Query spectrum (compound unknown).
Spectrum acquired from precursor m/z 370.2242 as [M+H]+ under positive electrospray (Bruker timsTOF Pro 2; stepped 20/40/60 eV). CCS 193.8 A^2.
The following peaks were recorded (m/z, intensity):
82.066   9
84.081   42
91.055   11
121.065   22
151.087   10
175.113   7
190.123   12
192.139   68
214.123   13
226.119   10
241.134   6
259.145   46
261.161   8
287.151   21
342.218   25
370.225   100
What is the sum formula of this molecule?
C20H27N5O2
In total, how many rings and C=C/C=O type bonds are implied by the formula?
10
Candidate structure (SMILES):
COc1ccccc1CC1CCCN1C(=O)c1cn(C2CCNCC2)nn1
Library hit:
4-(4-{2-[(2-methoxyphenyl)methyl]pyrrolidine-1-carbonyl}-1H-1,2,3-triazol-1-yl)piperidine
